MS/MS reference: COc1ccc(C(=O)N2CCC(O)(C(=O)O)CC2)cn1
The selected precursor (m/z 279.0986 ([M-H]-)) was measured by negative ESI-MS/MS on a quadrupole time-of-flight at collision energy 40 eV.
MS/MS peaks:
69.0348 5
76.0191 3
108.0455 28
151.0511 100
279.0984 5
Collision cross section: 169.6
